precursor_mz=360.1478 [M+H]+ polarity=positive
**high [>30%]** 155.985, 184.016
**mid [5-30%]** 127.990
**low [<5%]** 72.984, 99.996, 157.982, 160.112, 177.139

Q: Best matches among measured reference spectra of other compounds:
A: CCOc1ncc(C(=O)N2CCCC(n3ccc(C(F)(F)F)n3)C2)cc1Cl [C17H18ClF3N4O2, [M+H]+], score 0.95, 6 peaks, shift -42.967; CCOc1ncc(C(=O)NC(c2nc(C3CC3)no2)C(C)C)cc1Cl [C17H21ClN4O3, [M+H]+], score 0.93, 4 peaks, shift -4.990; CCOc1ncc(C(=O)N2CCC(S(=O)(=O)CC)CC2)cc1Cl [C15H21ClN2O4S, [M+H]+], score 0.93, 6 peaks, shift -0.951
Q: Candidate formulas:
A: C19H22ClN3O2 (+1.3 ppm), C17H21N5O2S (-3.0 ppm), C18H27Cl2NO2 (-3.8 ppm), C14H22FN5O3S (-6.2 ppm); 69 CHNOPSFCl formulas within 10 ppm
Q: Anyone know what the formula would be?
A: C19H22ClN3O2
Q: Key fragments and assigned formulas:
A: 184.016 C8H7ClNO2+; 177.139 C11H17N2+; 160.112 C11H14N+; 155.985 C6H3ClNO2+; 127.990 C5H3ClNO+
Q: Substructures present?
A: amide, pyridine, piperidine, aryl chloride
Q: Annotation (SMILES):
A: C1CN(C(=O)c2cnc(OCC)c(Cl)c2)CCC1Cc1ccccn1
Q: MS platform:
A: Bruker timsTOF Pro 2
Q: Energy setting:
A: 40 eV
Q: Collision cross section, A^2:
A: 189.4
